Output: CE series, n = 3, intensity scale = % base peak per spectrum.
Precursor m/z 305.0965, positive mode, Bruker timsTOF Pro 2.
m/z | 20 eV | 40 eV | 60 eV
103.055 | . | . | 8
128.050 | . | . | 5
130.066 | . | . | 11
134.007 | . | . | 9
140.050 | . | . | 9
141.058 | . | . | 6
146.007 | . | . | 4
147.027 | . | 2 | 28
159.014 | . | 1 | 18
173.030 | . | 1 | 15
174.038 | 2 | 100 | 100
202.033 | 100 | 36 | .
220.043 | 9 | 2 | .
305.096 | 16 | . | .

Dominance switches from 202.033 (C11H8NOS+) to 174.038 (C10H8NS+) across the collision energy range.
- What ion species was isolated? [M+H]+
- Identify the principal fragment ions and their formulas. 202.033 C11H8NOS+; 174.038 C10H8NS+; 173.030 C10H7NS+; 159.014 C9H5NS+; 130.066 C9H8N+
- MolecularFormula: C15H16N2O3S
- Please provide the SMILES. C(CNC(=O)c1cccc(-c2nc(C)cs2)c1)CC(=O)O
